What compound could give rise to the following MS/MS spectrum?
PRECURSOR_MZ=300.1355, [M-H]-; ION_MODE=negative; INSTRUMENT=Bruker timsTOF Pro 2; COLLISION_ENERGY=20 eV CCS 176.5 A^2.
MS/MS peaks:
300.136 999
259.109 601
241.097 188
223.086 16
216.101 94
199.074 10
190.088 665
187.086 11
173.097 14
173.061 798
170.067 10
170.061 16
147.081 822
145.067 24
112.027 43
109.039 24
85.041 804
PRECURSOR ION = C16H18N3O3-
FORMULA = C16H19N3O3
RDBE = 9
SMILES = Cc1noc(C(C)NC(=O)CC2CCOc3ccccc32)n1
